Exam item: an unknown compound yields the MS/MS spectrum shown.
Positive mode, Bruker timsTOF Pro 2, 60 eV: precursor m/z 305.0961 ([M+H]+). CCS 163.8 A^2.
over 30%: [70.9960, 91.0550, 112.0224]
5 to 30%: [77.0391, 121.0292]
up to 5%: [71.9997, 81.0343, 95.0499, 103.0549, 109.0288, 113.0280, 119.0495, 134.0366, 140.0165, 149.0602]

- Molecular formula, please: C15H16N2O3S
- Structural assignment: Cc1nc(CC(=O)NCC2COc3ccccc3O2)cs1
